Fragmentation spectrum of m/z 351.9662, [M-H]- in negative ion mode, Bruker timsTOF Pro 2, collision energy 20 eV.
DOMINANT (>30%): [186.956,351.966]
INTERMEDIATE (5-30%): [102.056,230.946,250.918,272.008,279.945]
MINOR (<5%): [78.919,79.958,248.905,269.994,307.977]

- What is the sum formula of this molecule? C11H13BrFNO4S
- Give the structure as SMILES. C(c1ccc(Br)c(F)c1)S(=O)(=O)N(C)C(C)C(=O)O
